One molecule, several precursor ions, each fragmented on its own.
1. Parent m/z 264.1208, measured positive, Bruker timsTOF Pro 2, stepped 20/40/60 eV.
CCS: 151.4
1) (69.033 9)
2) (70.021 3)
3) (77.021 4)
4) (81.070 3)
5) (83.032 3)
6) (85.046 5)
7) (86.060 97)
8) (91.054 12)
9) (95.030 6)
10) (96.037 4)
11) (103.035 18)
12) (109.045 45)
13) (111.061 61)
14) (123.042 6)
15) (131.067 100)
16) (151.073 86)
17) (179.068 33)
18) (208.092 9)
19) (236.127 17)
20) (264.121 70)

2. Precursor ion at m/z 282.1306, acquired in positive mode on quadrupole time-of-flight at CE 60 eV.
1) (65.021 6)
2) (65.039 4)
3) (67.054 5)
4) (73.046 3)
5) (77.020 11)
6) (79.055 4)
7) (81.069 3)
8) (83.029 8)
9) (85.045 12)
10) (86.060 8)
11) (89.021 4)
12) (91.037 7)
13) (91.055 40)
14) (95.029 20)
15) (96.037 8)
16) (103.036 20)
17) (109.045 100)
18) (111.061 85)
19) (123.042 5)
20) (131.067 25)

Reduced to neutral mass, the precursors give 281.1241 from 264.1208 as [M+H-H2O]+; 281.1233 from 282.1306 as [M+H]+.
Formula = C12H18F3NO3
Fragments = from the [M+H]+ precursor, 131.067 C7H9F2+, 111.061 C7H8F+, 109.045 C7H6F+, 103.036 C5H5F2+, 91.055 C7H7+
Smiles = O=C(O)C(C)CNC(=O)C1CCCCC1C(F)(F)F
Name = 2-methyl-3-{[2-(trifluoromethyl)cyclohexyl]formamido}propanoic acid
